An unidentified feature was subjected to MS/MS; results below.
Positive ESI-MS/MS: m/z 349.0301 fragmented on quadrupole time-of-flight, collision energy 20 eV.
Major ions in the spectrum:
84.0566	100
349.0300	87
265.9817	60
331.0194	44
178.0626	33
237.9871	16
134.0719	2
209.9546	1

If [M+H]+ is correct, the neutral compound is 349.0301 - 1.0073 = 348.0228 Da.
Elemental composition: C14H13BrN4O2, +1.8 ppm, RDBE 10.
Consistent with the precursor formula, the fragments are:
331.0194 C14H12BrN4O+, loss of water (H2O)
265.9817 C11H9BrNO2+, loss of C3H5N3
237.9871 C10H9BrNO+, loss of C4H5N3O
178.0626 C8H8N3O2+, loss of C6H6BrN
84.0566 C3H6N3+, loss of C11H8BrNO2
Structural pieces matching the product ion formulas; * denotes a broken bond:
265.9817 *C(=O)C1CCN(c2ccccc2Br)C1=O
237.9871 *C1CCN(c2ccccc2Br)C1=O
178.0626 *CCC(C(*)=O)C(=O)Nc1cc[nH]n1
84.0566 *Nc1cc[nH]n1
Compound: c1ccc(Br)c(N2CCC(C(=O)Nc3cc[nH]n3)C2=O)c1; Formula: C14H13BrN4O2
